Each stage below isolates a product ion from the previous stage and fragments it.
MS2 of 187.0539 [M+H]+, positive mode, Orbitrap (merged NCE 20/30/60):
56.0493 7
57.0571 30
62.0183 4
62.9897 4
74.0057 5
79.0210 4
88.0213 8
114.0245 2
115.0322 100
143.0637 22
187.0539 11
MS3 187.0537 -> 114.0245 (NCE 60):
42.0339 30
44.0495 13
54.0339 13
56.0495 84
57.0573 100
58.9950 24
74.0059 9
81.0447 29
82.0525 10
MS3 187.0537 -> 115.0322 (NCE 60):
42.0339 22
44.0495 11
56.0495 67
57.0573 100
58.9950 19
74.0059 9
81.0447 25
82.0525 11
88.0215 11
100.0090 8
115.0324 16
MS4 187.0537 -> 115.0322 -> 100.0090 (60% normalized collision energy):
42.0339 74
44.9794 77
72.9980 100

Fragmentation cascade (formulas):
C7H11N2O2S+ -(C3H5O2)-> C4H6N2S+
C7H11N2O2S+ -(C3H4O2)-> C4H7N2S+ -(CH3)-> C3H4N2S+
Formula	C7H10N2O2S
Smiles	CCOC(=O)n1ccn(C)c1=S
Name	Carbimazole
